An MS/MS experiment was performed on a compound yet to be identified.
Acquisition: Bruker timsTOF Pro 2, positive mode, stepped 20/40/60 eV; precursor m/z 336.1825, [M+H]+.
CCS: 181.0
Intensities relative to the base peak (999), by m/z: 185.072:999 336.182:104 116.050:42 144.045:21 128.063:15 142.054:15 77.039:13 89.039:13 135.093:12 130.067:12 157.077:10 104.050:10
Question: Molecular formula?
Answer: C19H21N5O
Question: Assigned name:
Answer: 3-methyl-4-[2-(1-methyl-1H-pyrazol-4-yl)pyrrolidine-1-carbonyl]-1-phenyl-1H-pyrazole
Question: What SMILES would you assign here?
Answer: Cc1nn(-c2ccccc2)cc1C(=O)N1CCCC1c1cnn(C)c1
